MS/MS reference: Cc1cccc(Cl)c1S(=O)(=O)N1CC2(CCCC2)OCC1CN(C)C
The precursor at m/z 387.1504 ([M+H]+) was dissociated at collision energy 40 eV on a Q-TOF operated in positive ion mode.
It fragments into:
(81.0708, 19)
(102.0920, 7)
(125.0159, 24)
(139.0998, 15)
(140.1079, 100)
(188.9779, 30)
(218.0049, 14)
(387.1518, 20)
CCS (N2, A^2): 182.1
